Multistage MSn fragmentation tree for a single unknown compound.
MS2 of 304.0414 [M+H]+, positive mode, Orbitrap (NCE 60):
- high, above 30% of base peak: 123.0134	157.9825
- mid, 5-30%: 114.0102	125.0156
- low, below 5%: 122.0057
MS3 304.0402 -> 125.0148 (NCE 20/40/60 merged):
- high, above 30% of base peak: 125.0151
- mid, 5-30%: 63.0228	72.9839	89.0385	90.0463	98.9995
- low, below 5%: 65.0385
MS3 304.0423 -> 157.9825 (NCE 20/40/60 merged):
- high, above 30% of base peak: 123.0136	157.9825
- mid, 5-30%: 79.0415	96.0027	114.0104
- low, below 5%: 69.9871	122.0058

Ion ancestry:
C13H11ClN5S+ -(C7H6N4)-> C6H5ClNS+
What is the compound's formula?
C13H10ClN5S
What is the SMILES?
Nc1ccc(Sc2nnnn2-c2ccccc2)c(Cl)c1
Compound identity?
3-Chloro-4-(1-phenyl-1H-tetrazol-5-ylsulfanyl)-phenylamine
